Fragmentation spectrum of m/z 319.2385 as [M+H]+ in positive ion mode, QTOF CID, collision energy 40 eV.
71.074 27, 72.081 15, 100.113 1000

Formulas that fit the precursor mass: C19H30N2O2 (+1.6 ppm), C16H31FN2O3 (-2.0 ppm), C18H35ClO2 (-4.2 ppm), C12H27FN8O (+6.4 ppm), C16H34N2O2S (-9.0 ppm); 11 CHNOPSFCl formulas within 10 ppm
Which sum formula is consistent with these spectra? C19H30N2O2
Main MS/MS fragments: 100.113 C6H14N+
Structure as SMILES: CCCC(C(=O)N1CCC(c2ccccc2CO)CC1)N(C)C
